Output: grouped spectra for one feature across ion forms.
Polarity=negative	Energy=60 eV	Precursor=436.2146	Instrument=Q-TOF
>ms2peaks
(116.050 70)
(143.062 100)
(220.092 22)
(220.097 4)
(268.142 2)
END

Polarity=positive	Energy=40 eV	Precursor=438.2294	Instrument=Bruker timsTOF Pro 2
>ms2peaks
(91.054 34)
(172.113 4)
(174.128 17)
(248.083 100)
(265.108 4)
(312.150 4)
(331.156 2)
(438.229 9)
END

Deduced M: 437.2219 from 436.2146 as [M-H]-; 437.2221 from 438.2294 as [M+H]+.
formula: C27H27N5O
fragments: from the [M+H]+ precursor, 265.108 C15H13N4O+; 248.083 C15H10N3O+; 174.128 C12H16N+; 172.113 C12H14N+; 91.054 C7H7+
smiles: O=C(NC1CCN(Cc2ccccc2)CC1)c1cn(-c2ccccc2)nc1-c1cccnc1
name: N-(1-benzylpiperidin-4-yl)-1-phenyl-3-(pyridin-3-yl)-1H-pyrazole-4-carboxamide
